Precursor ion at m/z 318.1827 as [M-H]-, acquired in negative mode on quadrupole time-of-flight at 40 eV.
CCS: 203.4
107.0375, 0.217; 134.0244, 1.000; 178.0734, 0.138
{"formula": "C17H25N3O3", "precursor_ion": "C17H24N3O3-", "fragments": "178.0734 C9H10N2O2-, 134.0244 C7H4NO2-, 107.0375 C6H5NO-", "smiles": "CC(NC(N)=O)C(=O)Nc1ccc(OCC2CCCCC2)cc1"}
